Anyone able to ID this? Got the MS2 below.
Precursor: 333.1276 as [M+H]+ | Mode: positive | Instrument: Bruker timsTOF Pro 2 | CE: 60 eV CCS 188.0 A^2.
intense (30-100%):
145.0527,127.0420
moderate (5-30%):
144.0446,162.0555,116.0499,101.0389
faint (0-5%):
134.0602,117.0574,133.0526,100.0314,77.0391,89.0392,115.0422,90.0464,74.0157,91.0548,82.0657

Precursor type [M+H]+; M(neutral) = 333.1276 - 1.0073 = 332.1203 Da.
75 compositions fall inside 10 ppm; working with C17H20N2O3S (+2.6 ppm; RDBE 9).
Observed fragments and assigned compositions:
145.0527 C9H7NO+, loss of C8H14NO2S
144.0446 C9H6NO+, loss of C8H15NO2S
117.0574 C8H7N+, loss of C9H14NO3S
116.0499 C8H6N+, loss of C9H15NO3S
With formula C17H20N2O3S, the structure that explains the spectrum is O=c1ccc2cc(S(=O)(=O)N3CCC(C4CC4)CC3)ccc2[nH]1.
